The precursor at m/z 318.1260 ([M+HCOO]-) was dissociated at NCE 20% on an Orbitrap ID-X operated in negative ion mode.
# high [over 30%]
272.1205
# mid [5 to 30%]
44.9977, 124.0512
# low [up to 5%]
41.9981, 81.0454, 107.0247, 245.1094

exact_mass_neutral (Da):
273.1277
Write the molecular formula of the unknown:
C15H16FN3O
Composition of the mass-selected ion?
C16H17FN3O3-
Which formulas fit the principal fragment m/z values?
272.1205 C15H15FN3O-; 124.0512 C5H6N3O-
Are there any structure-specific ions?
41.9981 = cyanate
Please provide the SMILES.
CC1(c2ccc(F)cc2)CC1NC(=O)Cc1ccn[nH]1
